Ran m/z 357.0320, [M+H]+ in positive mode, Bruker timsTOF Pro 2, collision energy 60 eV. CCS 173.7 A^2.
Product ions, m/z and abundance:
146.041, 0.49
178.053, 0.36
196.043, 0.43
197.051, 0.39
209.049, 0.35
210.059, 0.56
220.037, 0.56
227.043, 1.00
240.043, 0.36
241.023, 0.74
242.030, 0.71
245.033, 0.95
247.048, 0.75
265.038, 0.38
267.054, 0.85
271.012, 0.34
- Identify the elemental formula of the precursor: C15H9F4N2O2S+
- What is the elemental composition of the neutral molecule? C15H8F4N2O2S
- Connectivity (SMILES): N#Cc1c(C(F)(F)F)cc(-c2ccc(F)cc2)nc1SCC(=O)O
